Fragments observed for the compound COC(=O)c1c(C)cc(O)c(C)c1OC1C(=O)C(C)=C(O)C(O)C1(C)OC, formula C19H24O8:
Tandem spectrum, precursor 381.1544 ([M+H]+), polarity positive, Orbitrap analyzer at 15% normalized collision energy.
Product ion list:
# above 30% of base peak
153.0548, 165.0550, 349.1286
# 5-30%
197.0811, 205.0864, 273.1127, 305.1389, 317.1026
# below 5%
107.0491, 135.0443, 167.0706, 245.1179, 299.0923, 331.1182
